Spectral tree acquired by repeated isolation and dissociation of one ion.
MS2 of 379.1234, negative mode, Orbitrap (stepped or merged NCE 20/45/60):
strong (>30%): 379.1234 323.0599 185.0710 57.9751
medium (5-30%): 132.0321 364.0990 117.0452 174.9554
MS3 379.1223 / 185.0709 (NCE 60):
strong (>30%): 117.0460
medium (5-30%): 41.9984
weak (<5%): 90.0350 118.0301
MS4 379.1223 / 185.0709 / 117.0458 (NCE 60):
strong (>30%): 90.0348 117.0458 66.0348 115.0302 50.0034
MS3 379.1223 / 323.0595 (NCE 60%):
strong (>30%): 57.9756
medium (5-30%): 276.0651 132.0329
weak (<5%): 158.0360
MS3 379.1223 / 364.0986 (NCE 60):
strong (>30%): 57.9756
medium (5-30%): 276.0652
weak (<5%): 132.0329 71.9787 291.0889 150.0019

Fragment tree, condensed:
C20H19N4O2S-, minus C4H8 gives C16H11N4O2S-
C20H19N4O2S-, minus CH3 gives C19H16N4O2S-
- What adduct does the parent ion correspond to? [M-H]-
- Empirical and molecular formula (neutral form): C20H20N4O2S
- Translate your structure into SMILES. COc1ccc(N(C)c2nnc(-c3ccc(NC(=O)C4CC4)cc3)s2)cc1
